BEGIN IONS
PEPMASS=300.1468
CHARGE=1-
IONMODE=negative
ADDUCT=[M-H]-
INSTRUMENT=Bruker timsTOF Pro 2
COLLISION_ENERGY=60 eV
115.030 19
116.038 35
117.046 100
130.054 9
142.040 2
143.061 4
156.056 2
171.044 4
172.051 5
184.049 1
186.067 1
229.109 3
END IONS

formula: C15H19N5O2
smiles: C(C(=O)NC)N1CCN(C(=O)c2ccc3cc[nH]c3n2)CC1
